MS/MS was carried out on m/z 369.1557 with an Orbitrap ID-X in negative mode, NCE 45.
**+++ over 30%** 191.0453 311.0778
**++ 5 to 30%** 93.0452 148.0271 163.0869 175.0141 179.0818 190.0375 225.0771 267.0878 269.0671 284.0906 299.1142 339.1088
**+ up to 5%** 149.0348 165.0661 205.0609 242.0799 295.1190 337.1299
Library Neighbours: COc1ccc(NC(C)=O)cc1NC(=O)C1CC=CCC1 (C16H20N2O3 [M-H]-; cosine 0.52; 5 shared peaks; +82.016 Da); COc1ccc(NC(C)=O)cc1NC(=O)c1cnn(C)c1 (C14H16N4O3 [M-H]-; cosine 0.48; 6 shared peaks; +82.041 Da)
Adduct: [M-H]-
Formula: C19H22N4O4
Fragments: 339.1088 C17H15N4O4-, 311.0778 C15H11N4O4-, 267.0878 C14H11N4O2-, 225.0771 C12H9N4O-, 191.0453 C9H7N2O3-, 190.0375 C9H6N2O3-, 163.0869 C9H11N2O-, 93.0452 C5H5N2-
Groups: amide; methoxy; benzene ring; pyridine
Smiles: COc1ccc(NC(C)=O)cc1NC(=O)c1ccnc(NC(=O)C(C)C)c1
